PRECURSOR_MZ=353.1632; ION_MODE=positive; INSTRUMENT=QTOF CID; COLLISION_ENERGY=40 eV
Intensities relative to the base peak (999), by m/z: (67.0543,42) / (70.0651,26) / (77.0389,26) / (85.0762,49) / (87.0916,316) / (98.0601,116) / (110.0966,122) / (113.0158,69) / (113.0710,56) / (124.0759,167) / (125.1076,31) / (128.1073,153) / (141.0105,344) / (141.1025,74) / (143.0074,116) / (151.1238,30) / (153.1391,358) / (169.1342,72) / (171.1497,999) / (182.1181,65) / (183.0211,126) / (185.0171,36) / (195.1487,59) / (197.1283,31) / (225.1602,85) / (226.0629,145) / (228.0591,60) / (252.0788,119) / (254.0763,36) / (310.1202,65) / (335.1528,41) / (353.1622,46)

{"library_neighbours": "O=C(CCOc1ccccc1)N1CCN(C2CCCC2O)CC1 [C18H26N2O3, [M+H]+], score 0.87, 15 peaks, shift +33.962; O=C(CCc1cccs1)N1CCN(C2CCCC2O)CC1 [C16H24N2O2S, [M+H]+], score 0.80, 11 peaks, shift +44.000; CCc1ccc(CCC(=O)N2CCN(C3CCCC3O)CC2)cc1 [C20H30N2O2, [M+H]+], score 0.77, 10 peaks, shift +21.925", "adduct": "[M+H]+", "candidate_formulas": "C18H25ClN2O3 (+1.6 ppm), C18H28Cl2F2 (+6.6 ppm), C11H21F5N4O3 (+7.2 ppm), C12H23F2N6O2P (-8.2 ppm); 59 CHNOPSFCl formulas within 10 ppm", "formula": "C18H25ClN2O3", "precursor_ion": "C18H26ClN2O3+", "fragments": "171.1497 C9H19N2O+, 153.1391 C9H17N2+, 141.0105 C7H6ClO+, 124.0759 C7H10NO+, 87.0916 C4H11N2+", "smiles": "O=C(CCOc1ccccc1Cl)N1CCN(C2CCCC2O)CC1"}
